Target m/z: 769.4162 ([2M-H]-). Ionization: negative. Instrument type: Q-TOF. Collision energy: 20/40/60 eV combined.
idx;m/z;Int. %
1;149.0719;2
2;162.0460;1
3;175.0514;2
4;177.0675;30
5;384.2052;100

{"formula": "C20H27N5O3", "precursor_ion": "C40H53N10O6-", "fragments": "384.2052 C20H26N5O3-, 177.0675 C9H9N2O2-", "smiles": "CCOc1cccc(N2CCN(C(=O)CCc3c(C)nc(C)[nH]c3=O)CC2)n1"}
